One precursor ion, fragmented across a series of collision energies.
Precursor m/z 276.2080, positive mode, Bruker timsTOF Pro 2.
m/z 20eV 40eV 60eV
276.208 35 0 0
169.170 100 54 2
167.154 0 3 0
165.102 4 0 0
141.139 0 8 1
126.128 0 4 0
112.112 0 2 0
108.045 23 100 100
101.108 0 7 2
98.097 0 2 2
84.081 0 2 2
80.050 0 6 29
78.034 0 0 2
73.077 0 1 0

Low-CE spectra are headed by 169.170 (C10H21N2+); high-CE spectra are headed by 108.045 (C6H6NO+).
- which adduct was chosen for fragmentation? [M+H]+
- List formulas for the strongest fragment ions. 169.170 C10H21N2+; 108.045 C6H6NO+; 80.050 C5H6N+
- What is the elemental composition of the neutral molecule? C16H25N3O
- SMILES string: c1[nH]cc(C)c1C(=O)N1CCCN(CC2CCC2)CC1
